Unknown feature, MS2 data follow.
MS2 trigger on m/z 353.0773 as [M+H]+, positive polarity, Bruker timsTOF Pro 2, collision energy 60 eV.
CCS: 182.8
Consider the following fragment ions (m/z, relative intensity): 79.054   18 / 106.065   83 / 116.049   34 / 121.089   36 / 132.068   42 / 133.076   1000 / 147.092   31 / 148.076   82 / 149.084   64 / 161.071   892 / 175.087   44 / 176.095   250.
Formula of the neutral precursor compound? C16H14F2N2O3S. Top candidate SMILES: CN1C(=O)CCc2cc(NS(=O)(=O)c3cc(F)cc(F)c3)ccc21. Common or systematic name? 3,5-difluoro-N-(1-methyl-2-oxo-1,2,3,4-tetrahydroquinolin-6-yl)benzene-1-sulfonamide.
